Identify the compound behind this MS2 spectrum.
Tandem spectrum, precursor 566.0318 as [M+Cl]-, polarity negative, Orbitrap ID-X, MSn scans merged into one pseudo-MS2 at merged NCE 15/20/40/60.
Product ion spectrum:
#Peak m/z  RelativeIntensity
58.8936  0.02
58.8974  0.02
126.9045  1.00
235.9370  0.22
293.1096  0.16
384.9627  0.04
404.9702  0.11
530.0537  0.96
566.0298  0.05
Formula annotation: C21H21F3IN3O2
2D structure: O=C(c1ccc(F)c(F)c1Nc1ccc(I)cc1F)N1CC(O)(C2CCCCN2)C1
Chemical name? Cobimetinib
